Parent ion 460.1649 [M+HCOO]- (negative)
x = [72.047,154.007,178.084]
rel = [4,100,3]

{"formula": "C22H26ClN3O3", "fragments": "154.007 C7H5ClNO-; 72.047 C3H6NO-", "groups": "amide; aniline nitrogen; benzene ring; morpholine; aryl chloride", "smiles": "CN(Cc1ccccc1N1CCOCC1)C(=O)CCNC(=O)c1ccc(Cl)cc1", "instrument": "Bruker timsTOF Pro 2", "collision_energy": "40 eV", "ccs": "207.8"}
